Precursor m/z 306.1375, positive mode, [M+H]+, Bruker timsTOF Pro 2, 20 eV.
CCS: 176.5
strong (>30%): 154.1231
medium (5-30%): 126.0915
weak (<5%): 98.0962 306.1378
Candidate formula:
C16H20ClN3O
Contained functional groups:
lactam, aniline nitrogen, nitrile, benzene ring, aryl chloride
Compound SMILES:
N#Cc1ccc(NCCCN2CCCCCC2=O)cc1Cl
